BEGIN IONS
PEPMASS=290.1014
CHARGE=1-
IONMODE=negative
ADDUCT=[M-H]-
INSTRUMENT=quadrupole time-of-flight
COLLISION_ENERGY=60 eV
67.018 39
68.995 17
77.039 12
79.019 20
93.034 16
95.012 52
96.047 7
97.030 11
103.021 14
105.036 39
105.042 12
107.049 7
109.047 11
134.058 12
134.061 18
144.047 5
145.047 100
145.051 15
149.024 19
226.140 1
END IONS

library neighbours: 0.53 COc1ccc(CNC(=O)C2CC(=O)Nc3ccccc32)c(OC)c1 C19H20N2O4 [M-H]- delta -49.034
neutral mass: 291.1082
formula: C13H16F3NO3
fragments: 149.024 C8H5O3-; 145.047 C7H7F2O-; 134.061 C8H8NO-; 95.012 C3H2F3-; 79.019 C5H3O-; 77.039 C6H5-; 68.995 CF3-; 67.018 C4H3O-
rdbe: 5
smiles: C1(C(F)(F)F)CCCC(O)(CNC(=O)c2ccco2)C1
